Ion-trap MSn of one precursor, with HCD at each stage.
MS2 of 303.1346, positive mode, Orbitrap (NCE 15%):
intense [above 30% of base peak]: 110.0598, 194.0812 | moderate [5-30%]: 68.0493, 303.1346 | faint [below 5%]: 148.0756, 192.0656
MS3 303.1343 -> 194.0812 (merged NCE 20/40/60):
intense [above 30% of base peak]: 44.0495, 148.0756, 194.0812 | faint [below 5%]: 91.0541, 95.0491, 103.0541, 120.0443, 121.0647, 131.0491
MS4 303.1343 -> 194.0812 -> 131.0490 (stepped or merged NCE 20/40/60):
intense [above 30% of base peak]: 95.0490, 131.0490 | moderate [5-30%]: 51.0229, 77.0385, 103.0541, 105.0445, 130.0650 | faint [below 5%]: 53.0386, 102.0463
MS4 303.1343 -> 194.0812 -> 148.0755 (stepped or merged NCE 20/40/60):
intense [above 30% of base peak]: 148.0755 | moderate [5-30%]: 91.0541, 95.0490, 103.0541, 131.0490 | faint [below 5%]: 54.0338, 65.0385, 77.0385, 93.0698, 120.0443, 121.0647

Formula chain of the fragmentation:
C16H19N2O4+ -(C6H7NO)-> C10H12NO3+ -(CH5NO2)-> C9H7O+
C16H19N2O4+ -(C6H7NO)-> C10H12NO3+ -(CH2O2)-> C9H10NO+
{"adduct": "[M+H]+", "formula": "C16H18N2O4", "smiles": "Cc1noc(C)c1CN1CCOc2ccccc2C1C(=O)O"}
